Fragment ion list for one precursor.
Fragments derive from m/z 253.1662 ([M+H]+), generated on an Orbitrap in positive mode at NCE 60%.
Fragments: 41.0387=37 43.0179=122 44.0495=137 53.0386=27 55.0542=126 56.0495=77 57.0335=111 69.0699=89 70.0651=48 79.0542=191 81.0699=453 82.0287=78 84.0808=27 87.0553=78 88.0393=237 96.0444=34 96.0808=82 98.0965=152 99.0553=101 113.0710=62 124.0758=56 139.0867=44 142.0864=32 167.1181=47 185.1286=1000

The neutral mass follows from [M+H]+ as 253.1662 - 1.0073 = 252.1589 Da.
Candidates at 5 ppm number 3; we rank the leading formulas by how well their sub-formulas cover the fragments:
C12H20N4O2 +1.2 ppm, 100%
C9H21FN4O3 -3.4 ppm, 36%
C7H21ClN8 +4.6 ppm, 20%
Selected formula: C12H20N4O2 (error +1.2 ppm, RDBE 5).
Fragment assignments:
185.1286 C9H17N2O2+, loss of C3H4N2
99.0553 C4H7N2O+, loss of C8H14N2O
98.0965 C6H12N+, loss of C6H9N3O2
81.0699 C6H9+, loss of C6H12N4O2
79.0542 C6H7+, loss of C6H14N4O2
57.0335 C3H5O+, loss of C9H16N4O
55.0542 C4H7+, loss of C8H14N4O2
44.0495 C2H6N+, loss of C10H15N3O2
43.0179 C2H3O+, loss of C10H18N4O
Fragmentation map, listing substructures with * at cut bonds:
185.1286 *CCNC(=O)N1CCCC(CO)C1
98.0965 *CC1CCCN(*)C1
Identified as c1cncn1CCNC(=O)N1CCCC(CO)C1 (molecular formula C12H20N4O2).
